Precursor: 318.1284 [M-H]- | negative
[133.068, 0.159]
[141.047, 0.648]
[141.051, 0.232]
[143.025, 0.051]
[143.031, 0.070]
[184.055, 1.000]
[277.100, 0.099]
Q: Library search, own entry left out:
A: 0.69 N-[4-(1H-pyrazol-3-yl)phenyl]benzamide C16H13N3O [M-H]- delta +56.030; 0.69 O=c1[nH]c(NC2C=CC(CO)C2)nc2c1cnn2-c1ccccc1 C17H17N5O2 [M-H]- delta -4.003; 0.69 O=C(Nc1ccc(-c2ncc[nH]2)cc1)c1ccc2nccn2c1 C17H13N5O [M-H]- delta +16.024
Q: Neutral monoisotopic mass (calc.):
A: 319.1354
Q: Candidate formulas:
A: C16H21N3O2S (+0.7 ppm), C9H21N9S2 (-1.4 ppm), C11H21F4N3OS (+4.8 ppm), C8H22FN5O5S (+9.7 ppm); 42 CHNOPSFCl formulas within 10 ppm
Q: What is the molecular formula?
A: C16H21N3O2S
Q: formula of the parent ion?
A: C16H20N3O2S-
Q: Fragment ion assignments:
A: 141.051 C6H9N2S-; 141.047 C9H5N2-
Q: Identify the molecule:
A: 3-[(2,4-dimethyl-1,3-thiazol-5-yl)methyl]-1-[(2S)-1-hydroxy-3-phenylpropan-2-yl]urea
Q: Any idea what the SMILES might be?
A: Cc1nc(C)c(CNC(=O)NC(CO)Cc2ccccc2)s1
Q: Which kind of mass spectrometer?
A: Bruker timsTOF Pro 2
Q: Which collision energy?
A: 20 eV
Q: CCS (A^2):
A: 179.7
